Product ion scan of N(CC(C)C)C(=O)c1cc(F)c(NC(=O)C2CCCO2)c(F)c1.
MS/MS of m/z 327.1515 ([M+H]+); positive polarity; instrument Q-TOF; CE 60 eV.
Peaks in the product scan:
71.0494 / 4% C4H7O+; 90.0345 / 4%; 101.0204 / 3%; 108.0246 / 17% C6H3FN+; 110.0408 / 30%; 128.0317 / 61% C6H4F2N+; 130.0477 / 59% C6H6F2N+; 143.0414 / 2% C6H5F2N2+; 155.0422 / 2% C7H5F2N2+; 156.0265 / 100% C7H4F2NO+; 173.0536 / 4% C7H7F2N2O+; 182.0778 / 2% C10H10F2N+
Collision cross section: 197.9
